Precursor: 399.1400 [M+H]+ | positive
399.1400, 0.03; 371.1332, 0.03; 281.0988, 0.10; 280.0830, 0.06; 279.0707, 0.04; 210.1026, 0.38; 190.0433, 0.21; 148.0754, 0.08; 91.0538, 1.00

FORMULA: C22H18N6S
DIAGNOSTIC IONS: 91.0538 = benzyl/tropylium
NAME: 1-{[5-(benzylsulfanyl)-4-phenyl-4H-1,2,4-triazol-3-yl]methyl}-1H-benzotriazole
SMILES: c1ccc(CSc2nnc(Cn3nnc4ccccc43)n2-c2ccccc2)cc1
INSTRUMENT: Orbitrap ID-X
COLLISION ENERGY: NCE 30%
